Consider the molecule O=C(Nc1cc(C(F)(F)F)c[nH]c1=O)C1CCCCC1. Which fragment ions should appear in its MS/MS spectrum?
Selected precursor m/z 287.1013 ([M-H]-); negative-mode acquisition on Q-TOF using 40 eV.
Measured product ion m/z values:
strong (>30%): 177.0283 157.0220
weak (<5%): 287.1019 184.0088 269.0917
CCS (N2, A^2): 166.6
